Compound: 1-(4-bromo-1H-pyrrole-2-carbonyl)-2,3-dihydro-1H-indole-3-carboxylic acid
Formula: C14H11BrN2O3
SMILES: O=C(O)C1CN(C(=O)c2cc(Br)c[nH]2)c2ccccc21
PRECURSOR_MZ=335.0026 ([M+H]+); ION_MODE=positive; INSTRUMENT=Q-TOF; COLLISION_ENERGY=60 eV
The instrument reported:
91.055 / 0.32 C7H7+
92.934 / 0.06
116.048 / 0.02 C8H6N+
116.934 / 0.04
117.059 / 0.04 C8H7N+
118.065 / 1.00 C8H8N+
143.944 / 0.23 C4H3BrN+
171.939 / 0.16 C5H3BrNO+
CCS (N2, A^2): 164.3
